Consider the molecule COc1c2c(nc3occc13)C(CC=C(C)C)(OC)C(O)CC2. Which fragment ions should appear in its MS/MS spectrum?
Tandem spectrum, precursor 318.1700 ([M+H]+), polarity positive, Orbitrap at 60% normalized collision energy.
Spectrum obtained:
ABUNDANT, above 30% of base peak: [218.081 202.050]
LESS ABUNDANT, 5-30%: [188.071 176.071 200.071 69.070 190.086 202.086 185.047 186.055 174.055 189.079 41.039 187.063]
LOW ABUNDANCE, below 5%: [173.047 230.081 163.063 162.055 252.102 175.063]
